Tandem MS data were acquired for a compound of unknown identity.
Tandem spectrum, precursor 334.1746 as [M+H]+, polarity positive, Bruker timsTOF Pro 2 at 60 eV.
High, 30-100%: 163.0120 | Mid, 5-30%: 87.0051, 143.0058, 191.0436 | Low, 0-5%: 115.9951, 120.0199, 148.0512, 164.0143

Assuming [M+H]+, what neutral mass results? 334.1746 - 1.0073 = 333.1673 Da.
Accurate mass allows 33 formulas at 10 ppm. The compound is C15H22F3N3O2 (+2.7 ppm, 5 rings plus double bonds).
Fragment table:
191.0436 C7H6F3N2O+, loss of C8H17NO
163.0120 C5H2F3N2O+, loss of C10H21NO
Assign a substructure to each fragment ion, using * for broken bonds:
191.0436 *C(=O)c1cn(CC)nc1C(F)(F)F
163.0120 *C(=O)c1cn(*)nc1C(F)(F)F
Annotation: FC(F)(F)c1nn(CC)cc1C(=O)N1CCCOC(C(C)C)C1, C15H22F3N3O2
